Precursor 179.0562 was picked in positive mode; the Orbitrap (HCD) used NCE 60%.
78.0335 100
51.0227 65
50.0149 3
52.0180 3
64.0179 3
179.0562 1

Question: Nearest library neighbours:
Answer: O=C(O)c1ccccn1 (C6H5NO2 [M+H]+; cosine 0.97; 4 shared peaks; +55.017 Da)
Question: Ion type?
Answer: [M+H]+
Question: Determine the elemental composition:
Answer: C7H6N4O2
Question: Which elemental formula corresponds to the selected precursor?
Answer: C7H7N4O2+
Question: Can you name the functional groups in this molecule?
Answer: carboxylic acid, pyridine
Question: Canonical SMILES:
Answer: Cn1nnc2c(C(=O)O)ccnc21
